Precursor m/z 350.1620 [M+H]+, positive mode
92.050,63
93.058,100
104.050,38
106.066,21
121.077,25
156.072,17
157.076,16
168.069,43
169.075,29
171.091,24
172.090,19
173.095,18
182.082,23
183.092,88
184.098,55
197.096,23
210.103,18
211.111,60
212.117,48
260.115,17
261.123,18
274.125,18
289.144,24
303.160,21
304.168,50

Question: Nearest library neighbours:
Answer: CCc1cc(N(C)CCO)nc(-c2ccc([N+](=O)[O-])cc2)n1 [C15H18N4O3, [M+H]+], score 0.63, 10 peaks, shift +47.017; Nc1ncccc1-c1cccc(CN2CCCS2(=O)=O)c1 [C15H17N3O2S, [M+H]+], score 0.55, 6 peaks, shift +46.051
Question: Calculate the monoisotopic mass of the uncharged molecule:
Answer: 349.1539
Question: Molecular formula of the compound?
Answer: C19H19N5O2
Question: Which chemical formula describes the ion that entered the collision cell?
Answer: C19H20N5O2+
Question: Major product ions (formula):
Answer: 183.092 C12H11N2+, 93.058 C6H7N+, 92.050 C6H6N+
Question: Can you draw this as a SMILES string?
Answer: n1c(N(C)Cc2ccccn2)cc(CC)nc1-c1ccc([N+](=O)[O-])cc1
Question: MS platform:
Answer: Bruker timsTOF Pro 2
Question: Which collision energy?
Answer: 60 eV
Question: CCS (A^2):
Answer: 188.5
